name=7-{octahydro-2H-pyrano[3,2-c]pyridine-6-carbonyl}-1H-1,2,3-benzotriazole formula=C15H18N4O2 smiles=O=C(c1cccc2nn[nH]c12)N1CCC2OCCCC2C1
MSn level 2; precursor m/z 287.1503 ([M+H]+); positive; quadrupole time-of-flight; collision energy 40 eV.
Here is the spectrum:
90.034 (131), 118.029 (105), 124.113 (20), 142.124 (88), 146.036 (999)
